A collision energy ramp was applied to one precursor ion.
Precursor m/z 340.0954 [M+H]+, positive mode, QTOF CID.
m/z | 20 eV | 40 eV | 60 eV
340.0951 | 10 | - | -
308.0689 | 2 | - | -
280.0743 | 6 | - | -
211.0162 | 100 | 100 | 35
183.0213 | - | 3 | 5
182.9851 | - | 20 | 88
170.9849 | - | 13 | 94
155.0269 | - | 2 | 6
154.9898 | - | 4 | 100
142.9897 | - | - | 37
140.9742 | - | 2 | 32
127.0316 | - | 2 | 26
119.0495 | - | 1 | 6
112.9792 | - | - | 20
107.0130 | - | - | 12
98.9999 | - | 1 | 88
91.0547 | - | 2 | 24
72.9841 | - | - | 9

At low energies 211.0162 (C10H8ClO3+) dominates the spectrum; 154.9898 (C7H4ClO2+) does so at high energies.
{"formula": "C16H18ClNO5", "smiles": "COC(=O)C1CCCN1C(=O)c1cc(Cl)c2c(c1)OCCCO2", "name": "methyl 1-(9-chloro-3,4-dihydro-2H-1,5-benzodioxepine-7-carbonyl)pyrrolidine-2-carboxylate"}
